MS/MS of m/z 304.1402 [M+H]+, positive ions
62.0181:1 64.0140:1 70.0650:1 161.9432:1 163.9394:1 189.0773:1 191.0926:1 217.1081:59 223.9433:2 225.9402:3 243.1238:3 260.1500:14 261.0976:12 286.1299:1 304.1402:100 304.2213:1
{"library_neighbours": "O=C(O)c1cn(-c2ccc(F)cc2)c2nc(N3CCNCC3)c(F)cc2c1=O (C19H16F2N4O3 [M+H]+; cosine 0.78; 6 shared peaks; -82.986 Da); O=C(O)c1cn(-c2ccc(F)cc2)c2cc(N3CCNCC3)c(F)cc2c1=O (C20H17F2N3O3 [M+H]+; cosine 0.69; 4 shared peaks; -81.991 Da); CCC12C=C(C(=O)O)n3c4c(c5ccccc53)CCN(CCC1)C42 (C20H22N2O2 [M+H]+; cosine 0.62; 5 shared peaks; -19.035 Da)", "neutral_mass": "303.1331", "formula": "C14H17N5O3", "fragments": "261.0976 C12H13N4O3+; 260.1500 C13H18N5O+; 217.1081 C11H13N4O+", "smiles": "CCn1cc(C(=O)O)c(=O)c2cnc(N3CCNCC3)nc21", "name": "pipemidic acid", "instrument": "Orbitrap ID-X", "collision_energy": "NCE 20"}
